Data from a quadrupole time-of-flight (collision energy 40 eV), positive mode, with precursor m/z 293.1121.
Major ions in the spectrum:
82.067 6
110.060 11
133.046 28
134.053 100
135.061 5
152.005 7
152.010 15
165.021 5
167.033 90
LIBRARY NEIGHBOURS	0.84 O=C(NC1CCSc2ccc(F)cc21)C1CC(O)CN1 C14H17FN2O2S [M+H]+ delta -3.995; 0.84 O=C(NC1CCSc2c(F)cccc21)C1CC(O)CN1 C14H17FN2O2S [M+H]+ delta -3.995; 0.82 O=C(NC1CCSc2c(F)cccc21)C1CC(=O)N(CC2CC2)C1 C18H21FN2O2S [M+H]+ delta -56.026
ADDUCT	[M+H]+
NEUTRAL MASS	292.1046
FORMULA	C15H17FN2OS
PRECURSOR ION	C15H18FN2OS+
SMILES	c1(C)onc(C)c1CNC1CCSc2c(F)cccc21
